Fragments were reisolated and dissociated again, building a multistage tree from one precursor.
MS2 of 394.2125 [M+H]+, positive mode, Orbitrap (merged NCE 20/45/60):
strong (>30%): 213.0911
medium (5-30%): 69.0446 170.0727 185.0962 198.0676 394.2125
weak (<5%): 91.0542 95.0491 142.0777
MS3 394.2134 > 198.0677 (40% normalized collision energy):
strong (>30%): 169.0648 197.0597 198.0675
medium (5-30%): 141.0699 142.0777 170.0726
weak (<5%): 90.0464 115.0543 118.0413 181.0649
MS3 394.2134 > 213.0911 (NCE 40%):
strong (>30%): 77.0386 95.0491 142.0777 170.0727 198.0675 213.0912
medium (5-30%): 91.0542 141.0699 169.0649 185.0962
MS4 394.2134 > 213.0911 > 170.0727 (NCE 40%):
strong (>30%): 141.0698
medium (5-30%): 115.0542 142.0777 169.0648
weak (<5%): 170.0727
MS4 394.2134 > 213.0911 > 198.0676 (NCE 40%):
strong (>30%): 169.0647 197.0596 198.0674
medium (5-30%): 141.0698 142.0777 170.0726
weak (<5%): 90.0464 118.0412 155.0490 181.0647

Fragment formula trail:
C23H28N3O3+ -(C10H18N3O)-> C13H10O2+
C23H28N3O3+ -(C9H15N3O)-> C14H13O2+ -(C2H3O)-> C12H10O+
C23H28N3O3+ -(C9H15N3O)-> C14H13O2+ -(CH3)-> C13H10O2+
What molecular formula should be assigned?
C23H27N3O3
Predicted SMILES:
COc1ccccc1Oc1ccc(CNC2CC(Cn3ccnc3)CC2O)cc1
